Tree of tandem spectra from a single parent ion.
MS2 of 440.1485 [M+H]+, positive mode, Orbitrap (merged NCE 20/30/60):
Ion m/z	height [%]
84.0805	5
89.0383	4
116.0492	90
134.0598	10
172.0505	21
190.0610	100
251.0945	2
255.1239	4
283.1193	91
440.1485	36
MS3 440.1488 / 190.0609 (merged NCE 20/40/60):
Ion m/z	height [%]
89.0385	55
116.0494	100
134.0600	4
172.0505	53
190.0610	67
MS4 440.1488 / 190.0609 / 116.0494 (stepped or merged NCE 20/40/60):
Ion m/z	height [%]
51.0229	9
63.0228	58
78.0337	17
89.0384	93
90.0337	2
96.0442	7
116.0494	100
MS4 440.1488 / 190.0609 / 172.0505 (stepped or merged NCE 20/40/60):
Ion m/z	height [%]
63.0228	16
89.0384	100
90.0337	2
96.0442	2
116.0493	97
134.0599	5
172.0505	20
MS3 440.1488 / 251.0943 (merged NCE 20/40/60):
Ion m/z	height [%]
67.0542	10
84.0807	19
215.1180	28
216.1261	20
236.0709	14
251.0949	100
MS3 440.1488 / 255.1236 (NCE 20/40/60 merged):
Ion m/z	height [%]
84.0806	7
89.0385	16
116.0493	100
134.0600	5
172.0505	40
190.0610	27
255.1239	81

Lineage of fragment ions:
C22H23ClN5O3+, minus C9H7N3O2 gives C13H16ClN2O+
C22H23ClN5O3+, minus C8H8ClNO2 gives C14H15N4O+
1. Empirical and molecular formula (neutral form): C22H22ClN5O3
2. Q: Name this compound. N-(5-CHLORO-2-METHOXYPHENYL)-1-[5-(PYRIDIN-2-YL)-1H-PYRAZOLE-3-CARBONYL]PIPERIDINE-3-CARBOXAMIDE
3. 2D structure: COc1ccc(Cl)cc1NC(=O)C1CCCN(C(=O)c2cc(-c3ccccn3)n[nH]2)C1
